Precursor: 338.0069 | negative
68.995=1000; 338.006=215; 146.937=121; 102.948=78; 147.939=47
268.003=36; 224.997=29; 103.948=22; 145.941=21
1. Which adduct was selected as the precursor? [M-H]-
2. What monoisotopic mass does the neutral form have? 339.0153
3. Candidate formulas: C12H12ClF2NO4S (-0.6 ppm), C10H15Cl2N5S2 (-1.2 ppm), C16H9N3O2S2 (+1.6 ppm), C13H7F6NOS (-3.2 ppm); 58 CHNOPSFCl formulas within 5 ppm
4. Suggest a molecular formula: C13H7F6NOS
5. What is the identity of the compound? 2,2,2-trifluoro-N-{5-[2-(trifluoromethyl)phenyl]-2-thienyl}acetamide
6. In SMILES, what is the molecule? O=C(Nc1ccc(-c2ccccc2C(F)(F)F)s1)C(F)(F)F
7. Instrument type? Orbitrap ID-X
8. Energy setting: NCE 30
